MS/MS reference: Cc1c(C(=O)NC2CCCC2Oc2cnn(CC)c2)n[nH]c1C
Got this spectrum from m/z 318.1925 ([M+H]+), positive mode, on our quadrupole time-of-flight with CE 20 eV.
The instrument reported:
84.0807 = 22 C5H10N+; 113.0707 = 4 C5H9N2O+; 123.0554 = 100 C6H7N2O+; 140.0823 = 9 C6H10N3O+; 179.1185 = 14 C10H15N2O+; 189.1025 = 19 C11H13N2O+; 196.1451 = 7 C10H18N3O+; 206.1290 = 88 C11H16N3O+; 300.1821 = 3 C16H22N5O+; 318.1929 = 84 C16H24N5O2+
CCS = 177.8
